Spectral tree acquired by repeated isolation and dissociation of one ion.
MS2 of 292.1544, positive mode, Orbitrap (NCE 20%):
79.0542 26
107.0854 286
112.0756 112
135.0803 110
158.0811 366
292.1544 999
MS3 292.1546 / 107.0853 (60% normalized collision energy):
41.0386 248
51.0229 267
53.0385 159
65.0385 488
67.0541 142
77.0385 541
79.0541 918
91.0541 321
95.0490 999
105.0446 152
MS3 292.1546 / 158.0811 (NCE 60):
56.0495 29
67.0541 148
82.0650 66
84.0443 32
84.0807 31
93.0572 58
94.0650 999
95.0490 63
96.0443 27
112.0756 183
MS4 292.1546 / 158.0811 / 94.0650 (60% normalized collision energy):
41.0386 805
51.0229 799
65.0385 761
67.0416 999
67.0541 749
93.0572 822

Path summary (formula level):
C16H22NO4+, minus C8H11NO4 gives C8H11+
C16H22NO4+, minus C9H10O gives C7H12NO3+, minus CH4O3 gives C6H8N+
Adduct	[M+H]+
Formula	C16H21NO4
Smiles	O=C(O)C1CC2OCCC2N1C(=O)C1CC2C=CC1CC2
